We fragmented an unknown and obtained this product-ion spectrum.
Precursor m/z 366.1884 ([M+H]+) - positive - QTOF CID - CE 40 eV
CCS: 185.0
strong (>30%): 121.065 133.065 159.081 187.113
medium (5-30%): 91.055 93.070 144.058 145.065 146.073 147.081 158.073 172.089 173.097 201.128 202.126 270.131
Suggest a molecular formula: C20H25F2NO3
Annotated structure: COc1ccc(C2(C(=O)N3CCC(OC(F)F)C3)CC3(CCC3)C2)cc1
